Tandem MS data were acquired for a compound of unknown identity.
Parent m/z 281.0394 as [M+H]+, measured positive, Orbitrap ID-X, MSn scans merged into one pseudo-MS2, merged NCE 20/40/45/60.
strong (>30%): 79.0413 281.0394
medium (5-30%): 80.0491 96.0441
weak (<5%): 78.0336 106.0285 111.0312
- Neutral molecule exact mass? 280.0318
- Report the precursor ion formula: C12H10FN2O3S+
- Assign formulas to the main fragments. 80.0491 C5H6N+; 79.0413 C5H5N+
- Which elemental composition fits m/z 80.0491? C5H6N+
- What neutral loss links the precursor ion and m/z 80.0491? C7H4FNO3S
- Formula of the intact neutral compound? C12H9FN2O3S
- Unsaturation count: 9
- Substructure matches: amide; benzene ring; pyridine
- Which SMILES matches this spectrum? O=C(Nc1ccc(S(=O)(=O)F)cc1)c1ccncc1
